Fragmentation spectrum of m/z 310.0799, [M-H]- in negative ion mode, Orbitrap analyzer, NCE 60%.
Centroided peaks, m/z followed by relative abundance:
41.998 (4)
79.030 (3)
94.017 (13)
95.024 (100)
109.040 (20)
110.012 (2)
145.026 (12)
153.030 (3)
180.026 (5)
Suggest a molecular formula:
C14H12F3N3O2
Exam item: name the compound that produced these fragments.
2-METHOXY-N-{[4-(TRIFLUOROMETHYL)PHENYL]METHYL}PYRIMIDINE-5-CARBOXAMIDE
Identify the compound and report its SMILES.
COc1ncc(C(=O)NCc2ccc(C(F)(F)F)cc2)cn1
